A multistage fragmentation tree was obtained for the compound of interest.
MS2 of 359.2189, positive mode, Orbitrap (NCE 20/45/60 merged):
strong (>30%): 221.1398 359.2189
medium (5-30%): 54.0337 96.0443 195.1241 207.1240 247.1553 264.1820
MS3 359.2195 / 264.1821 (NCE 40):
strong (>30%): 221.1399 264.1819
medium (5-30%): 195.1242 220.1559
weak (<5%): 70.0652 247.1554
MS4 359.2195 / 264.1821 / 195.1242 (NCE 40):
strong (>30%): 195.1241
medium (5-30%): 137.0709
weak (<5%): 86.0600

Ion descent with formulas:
C18H27N6O2+, minus C5H5NO gives C13H22N5O+, minus C4H7N gives C9H15N4O+
1. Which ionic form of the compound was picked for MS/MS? [M+H]+
2. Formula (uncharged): C18H26N6O2
3. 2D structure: N1(c2cc(N3CCOCC3)nc(C)n2)CCN(Cc2cnoc2C)CC1
